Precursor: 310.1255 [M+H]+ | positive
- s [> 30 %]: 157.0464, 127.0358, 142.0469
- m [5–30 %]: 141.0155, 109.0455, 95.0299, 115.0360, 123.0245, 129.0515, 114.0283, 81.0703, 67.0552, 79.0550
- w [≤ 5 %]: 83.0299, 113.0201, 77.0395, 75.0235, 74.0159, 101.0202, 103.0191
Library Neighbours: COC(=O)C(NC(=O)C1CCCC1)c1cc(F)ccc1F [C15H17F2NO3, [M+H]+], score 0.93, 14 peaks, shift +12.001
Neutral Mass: 309.1176
Candidate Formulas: C16H17F2NO3 (+1.9 ppm), C14H19F4NS (+2.6 ppm), C22H15NO (+9.3 ppm); 34 CHNOPSFCl formulas within 10 ppm
Formula: C16H17F2NO3
Fragments: 157.0464 C8H7F2O+, 142.0469 C7H6F2N+, 141.0155 C7H3F2O+, 129.0515 C7H7F2+, 127.0358 C7H5F2+, 115.0360 C6H5F2+, 114.0283 C6H4F2+, 81.0703 C6H9+
Name: methyl 2-[2-(cyclopent-2-en-1-yl)acetamido]-2-(2,5-difluorophenyl)acetate
Smiles: COC(=O)C(NC(=O)CC1C=CCC1)c1cc(F)ccc1F
Instrument: Bruker timsTOF Pro 2
Collision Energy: 60 eV
Ccs: 167.4
